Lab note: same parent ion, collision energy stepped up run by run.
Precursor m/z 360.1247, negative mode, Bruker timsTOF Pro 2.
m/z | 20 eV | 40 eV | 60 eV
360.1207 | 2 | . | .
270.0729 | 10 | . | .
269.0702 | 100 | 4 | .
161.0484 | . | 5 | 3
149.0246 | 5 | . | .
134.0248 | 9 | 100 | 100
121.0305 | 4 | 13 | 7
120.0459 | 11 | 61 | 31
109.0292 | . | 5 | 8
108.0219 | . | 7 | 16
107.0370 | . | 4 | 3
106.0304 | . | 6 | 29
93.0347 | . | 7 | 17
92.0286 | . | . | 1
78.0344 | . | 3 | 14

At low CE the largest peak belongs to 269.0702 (C15H11NO4-); by high CE, 134.0248 (C7H4NO2-) is largest.
Q: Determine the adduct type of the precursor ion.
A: [M-H]-
Q: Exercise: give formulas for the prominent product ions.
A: 269.0702 C15H11NO4-; 134.0248 C7H4NO2-; 121.0305 C7H5O2-; 120.0459 C7H6NO-; 108.0219 C6H4O2-; 106.0304 C6H4NO-; 93.0347 C6H5O-; 78.0344 C5H4N-
Q: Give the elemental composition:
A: C22H19NO4
Q: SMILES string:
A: O=C(Nc1ccc(OCc2ccccc2)cc1)C1COc2ccccc2O1
Q: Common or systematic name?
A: N-[4-(benzyloxy)phenyl]-2,3-dihydro-1,4-benzodioxine-2-carboxamide
